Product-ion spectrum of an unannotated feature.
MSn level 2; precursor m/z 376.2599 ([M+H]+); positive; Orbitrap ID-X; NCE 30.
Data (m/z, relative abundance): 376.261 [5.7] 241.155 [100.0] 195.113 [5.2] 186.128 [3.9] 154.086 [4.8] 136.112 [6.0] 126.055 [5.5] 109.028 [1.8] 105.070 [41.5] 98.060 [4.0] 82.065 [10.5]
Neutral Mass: 375.2522
Precursor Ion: C21H34N3O3+
Fragments: 241.155 C12H21N2O3+, 105.070 C8H9+, 82.065 C5H8N+
Formula: C21H33N3O3
Rdbe: 7
Groups: tertiary amine; urea; benzene ring; morpholine
Smiles: CCOC1CC(CNC(=O)N(C)Cc2cccc(C)c2)(N2CCOCC2)C1
